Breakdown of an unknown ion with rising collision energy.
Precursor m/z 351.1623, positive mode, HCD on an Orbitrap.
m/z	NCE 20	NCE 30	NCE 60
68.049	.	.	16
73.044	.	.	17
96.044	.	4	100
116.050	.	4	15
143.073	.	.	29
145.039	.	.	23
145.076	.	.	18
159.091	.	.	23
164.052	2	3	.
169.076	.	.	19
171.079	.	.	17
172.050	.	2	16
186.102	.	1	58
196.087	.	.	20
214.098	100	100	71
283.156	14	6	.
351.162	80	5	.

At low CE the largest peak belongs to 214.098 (C12H12N3O+); by high CE, 96.044 (C5H6NO+) is largest.
Adduct	[M+H]+
Fragments	283.156 C16H19N4O+; 214.098 C12H12N3O+; 196.087 C12H10N3+; 186.102 C11H12N3+; 172.050 C9H6N3O+; 171.079 C10H9N3+; 169.076 C11H9N2+; 145.039 C8H5N2O+
Formula	C17H20F2N4O2
Smiles	CC(C)c1c(C(=O)N2CCC(OC(F)F)C2)cnn1-c1ccccn1
